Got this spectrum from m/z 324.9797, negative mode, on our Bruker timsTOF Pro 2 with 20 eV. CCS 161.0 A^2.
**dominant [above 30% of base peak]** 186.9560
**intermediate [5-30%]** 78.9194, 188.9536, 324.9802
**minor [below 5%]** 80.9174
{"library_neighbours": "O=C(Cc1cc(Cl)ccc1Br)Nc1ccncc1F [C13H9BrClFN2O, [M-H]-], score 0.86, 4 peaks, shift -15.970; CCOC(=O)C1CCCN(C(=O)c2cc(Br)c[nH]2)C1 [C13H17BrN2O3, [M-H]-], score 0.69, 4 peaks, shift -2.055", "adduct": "[M-H]-", "formula": "C13H9BrF2N2O", "precursor_ion": "C13H8BrF2N2O-", "fragments": "186.9560 C7H5BrF-; 78.9194 Br-", "diagnostic_ions": "78.9194 = bromide", "rdbe": "9", "groups": "amide, benzene ring, pyridine, aryl fluoride, aryl bromide", "smiles": "C(C(=O)Nc1ccncc1F)c1cc(F)ccc1Br"}
